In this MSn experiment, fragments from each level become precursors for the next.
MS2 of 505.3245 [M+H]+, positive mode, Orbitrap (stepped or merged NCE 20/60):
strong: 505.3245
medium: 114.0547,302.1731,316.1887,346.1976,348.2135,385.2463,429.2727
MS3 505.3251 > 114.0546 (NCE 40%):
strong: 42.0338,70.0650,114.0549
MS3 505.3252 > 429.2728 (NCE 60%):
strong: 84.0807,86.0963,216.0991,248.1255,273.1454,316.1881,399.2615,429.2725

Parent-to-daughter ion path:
C24H41N8O4+ -(C3H8O2)-> C21H33N8O2+
- Which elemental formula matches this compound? C24H40N8O4
- Predicted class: Amines
- Compound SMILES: OCCN(CCO)c1nc(N2CCCCC2)c2nc(N(CCO)CCO)nc(N3CCCCC3)c2n1
- Compound: dipyridamole
- Reported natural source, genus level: Prangos
